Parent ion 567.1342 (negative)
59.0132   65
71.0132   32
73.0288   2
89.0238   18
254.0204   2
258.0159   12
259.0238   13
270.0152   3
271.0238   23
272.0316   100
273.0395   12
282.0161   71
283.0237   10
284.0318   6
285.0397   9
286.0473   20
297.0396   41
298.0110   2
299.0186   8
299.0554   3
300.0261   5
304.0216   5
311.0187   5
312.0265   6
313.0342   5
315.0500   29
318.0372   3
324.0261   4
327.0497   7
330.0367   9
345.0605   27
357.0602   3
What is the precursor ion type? [M-H]-. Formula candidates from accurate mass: C28H26FN2O8P (+0.7 ppm), C13H32Cl2F2N8O8S (+1.0 ppm), C25H28O15 (-2.4 ppm), C25H19F3N8O5 (-2.8 ppm), C19H33Cl2F2N4O7P (-3.0 ppm); 398 CHNOPSFCl formulas within 5 ppm. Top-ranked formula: C25H28O15. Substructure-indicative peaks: 59.0132 = acetate or sugar cross-ring ion. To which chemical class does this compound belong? Benzopyrans. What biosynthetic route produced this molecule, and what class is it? Shikimates and Phenylpropanoids > Xanthones > Plant xanthones. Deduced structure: COc1cc2c(=O)c3c(O)c(C4OC(CO)C(O)C(O)C4OC4OCC(O)(CO)C4O)c(O)cc3oc2cc1O. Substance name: Polygalaxanthone XI. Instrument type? Orbitrap ID-X. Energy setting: NCE 60.
